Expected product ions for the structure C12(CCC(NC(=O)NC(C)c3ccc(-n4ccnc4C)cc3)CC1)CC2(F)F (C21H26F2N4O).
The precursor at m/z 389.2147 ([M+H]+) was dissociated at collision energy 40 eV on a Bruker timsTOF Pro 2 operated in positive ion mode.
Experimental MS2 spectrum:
mz:228.114 int:100 "C13H14N3O+"
mz:339.218 int:18 "C20H27N4O+"
mz:202.134 int:10 "C12H16N3+"
mz:389.215 int:7 "C21H27F2N4O+"
mz:185.105 int:4
